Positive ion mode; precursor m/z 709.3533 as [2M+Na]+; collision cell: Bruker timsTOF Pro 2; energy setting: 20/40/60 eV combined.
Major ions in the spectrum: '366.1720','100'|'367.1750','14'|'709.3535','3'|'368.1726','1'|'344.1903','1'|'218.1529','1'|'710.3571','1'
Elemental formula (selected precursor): C34H58N2NaO8S2+. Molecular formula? C17H29NO4S. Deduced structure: CC(C)S(=O)(=O)CC(=O)N1CC(C)(C)OC2(CC3CCC2C3)C1.
